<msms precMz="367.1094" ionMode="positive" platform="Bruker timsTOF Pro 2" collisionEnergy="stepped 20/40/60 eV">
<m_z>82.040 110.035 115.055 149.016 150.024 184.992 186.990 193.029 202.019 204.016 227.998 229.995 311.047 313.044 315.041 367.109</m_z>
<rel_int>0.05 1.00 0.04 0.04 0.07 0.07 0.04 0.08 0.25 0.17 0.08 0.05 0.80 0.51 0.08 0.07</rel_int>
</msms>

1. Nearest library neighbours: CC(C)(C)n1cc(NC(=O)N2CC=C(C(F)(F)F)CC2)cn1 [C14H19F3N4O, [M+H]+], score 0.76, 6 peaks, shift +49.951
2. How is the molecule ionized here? [M+H]+
3. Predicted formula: C17H20Cl2N4O
4. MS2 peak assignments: 311.047 C13H13Cl2N4O+; 227.998 C10H8Cl2NO+; 202.019 C9H10Cl2N+; 184.992 C9H7Cl2+; 150.024 C9H7Cl+; 149.016 C9H6Cl+; 110.035 C4H4N3O+; 82.040 C3H4N3+
5. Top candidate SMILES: CC(C)(C)n1cc(NC(=O)N2CCc3c(Cl)cc(Cl)cc3C2)cn1
